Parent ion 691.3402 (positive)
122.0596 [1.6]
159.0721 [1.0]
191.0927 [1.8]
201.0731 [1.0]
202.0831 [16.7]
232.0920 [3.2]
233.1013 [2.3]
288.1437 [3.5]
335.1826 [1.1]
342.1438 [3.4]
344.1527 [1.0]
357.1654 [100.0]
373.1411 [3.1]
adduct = [2M+Na]+
formula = C15H22N6O3
fragments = 357.1654 C15H22N6NaO3+
groups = amide, methoxy, pyrrolidine, pyrazole
smiles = COC1CC(c2ncn[nH]2)N(C(=O)COc2c(C)nn(C)c2C)C1
instrument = Bruker timsTOF Pro 2
collision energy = 40 eV
ccs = 250.8
